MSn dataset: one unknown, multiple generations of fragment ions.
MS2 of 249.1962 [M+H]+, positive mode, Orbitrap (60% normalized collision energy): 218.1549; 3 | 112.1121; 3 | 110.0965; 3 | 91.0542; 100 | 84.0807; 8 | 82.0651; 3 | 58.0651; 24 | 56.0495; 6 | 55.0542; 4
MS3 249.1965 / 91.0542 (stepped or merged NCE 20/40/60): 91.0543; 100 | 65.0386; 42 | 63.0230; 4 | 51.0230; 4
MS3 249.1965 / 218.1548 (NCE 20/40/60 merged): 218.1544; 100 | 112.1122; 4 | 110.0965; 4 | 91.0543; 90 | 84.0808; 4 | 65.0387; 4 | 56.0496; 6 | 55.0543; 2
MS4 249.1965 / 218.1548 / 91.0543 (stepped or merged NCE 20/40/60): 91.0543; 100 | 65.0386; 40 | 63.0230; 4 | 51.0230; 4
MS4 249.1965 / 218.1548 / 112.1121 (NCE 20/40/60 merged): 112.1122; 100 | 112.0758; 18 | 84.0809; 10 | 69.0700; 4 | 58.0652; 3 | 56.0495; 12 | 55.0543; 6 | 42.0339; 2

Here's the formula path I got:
C15H25N2O+, minus C8H18N2O gives C7H7+
C15H25N2O+, minus CH5N gives C14H20NO+, minus C7H13NO gives C7H7+
C15H25N2O+, minus CH5N gives C14H20NO+, minus C7H6O gives C7H14N+
1. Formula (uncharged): C15H24N2O
2. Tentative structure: CNCCN1CCC(OCc2ccccc2)CC1
